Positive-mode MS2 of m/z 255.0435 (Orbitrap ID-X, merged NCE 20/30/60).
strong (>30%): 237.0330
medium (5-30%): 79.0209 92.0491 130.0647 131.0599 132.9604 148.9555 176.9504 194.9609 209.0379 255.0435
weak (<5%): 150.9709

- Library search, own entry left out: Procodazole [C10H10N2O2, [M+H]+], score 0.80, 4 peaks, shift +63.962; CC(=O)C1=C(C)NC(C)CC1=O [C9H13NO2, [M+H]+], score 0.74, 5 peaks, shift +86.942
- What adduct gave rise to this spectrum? [M+H]+
- Monoisotopic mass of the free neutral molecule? 254.0361
- Possible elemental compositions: C10H10N2O4S (+0.4 ppm), C8H12FO6P (+2.6 ppm), C13H6F4O (+2.9 ppm); 16 CHNOPSFCl formulas within 5 ppm
- Which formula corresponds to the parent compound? C10H10N2O4S
- SMILES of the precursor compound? O=C(O)CCC1=NS(=O)(=O)c2ccccc2N1
